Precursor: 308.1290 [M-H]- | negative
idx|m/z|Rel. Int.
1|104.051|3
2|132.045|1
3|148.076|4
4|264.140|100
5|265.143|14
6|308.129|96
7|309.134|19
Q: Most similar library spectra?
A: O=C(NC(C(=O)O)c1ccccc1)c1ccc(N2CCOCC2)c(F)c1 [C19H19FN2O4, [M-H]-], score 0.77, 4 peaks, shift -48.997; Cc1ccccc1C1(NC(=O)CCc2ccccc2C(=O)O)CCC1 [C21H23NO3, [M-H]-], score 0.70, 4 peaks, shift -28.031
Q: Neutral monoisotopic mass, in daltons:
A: 309.1365
Q: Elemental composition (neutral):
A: C19H19NO3
Q: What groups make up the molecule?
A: carboxylic acid, amide, benzene ring
Q: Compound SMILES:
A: O=C(CC1CCc2ccccc21)NCc1cccc(C(=O)O)c1
Q: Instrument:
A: Bruker timsTOF Pro 2
Q: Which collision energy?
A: 20 eV
Q: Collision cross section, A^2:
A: 175.3
